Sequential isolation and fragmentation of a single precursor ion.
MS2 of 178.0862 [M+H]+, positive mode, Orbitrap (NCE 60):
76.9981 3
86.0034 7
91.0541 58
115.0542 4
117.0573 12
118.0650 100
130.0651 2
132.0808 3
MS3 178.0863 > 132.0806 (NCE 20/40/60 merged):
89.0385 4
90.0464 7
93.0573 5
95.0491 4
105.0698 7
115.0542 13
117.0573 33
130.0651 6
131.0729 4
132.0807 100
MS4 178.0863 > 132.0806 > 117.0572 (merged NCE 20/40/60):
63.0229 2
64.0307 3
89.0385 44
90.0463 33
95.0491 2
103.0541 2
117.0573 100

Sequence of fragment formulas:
C10H12NO2+ -(CH2O2)-> C9H10N+ -(CH3)-> C8H7N+
Question: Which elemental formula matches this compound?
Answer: C10H11NO2
Question: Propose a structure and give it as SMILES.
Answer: c12ccccc1C(CC(=O)O)CN2
